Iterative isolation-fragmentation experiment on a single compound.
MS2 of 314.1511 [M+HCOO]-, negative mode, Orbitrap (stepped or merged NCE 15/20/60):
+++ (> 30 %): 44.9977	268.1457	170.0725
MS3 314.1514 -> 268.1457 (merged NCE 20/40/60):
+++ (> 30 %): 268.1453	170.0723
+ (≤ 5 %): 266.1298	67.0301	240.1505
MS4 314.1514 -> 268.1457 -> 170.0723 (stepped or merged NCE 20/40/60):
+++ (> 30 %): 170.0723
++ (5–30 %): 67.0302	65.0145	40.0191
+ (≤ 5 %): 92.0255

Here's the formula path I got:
C17H20N3O3- -(CH2O2)-> C16H18N3O- -(C6H10O)-> C10H8N3-
Which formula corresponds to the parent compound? C16H19N3O. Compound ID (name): (1S,2S)-2-[(2-phenylpyrimidin-4-yl)amino]cyclohexan-1-ol. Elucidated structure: OC1CCCCC1Nc1ccnc(-c2ccccc2)n1.
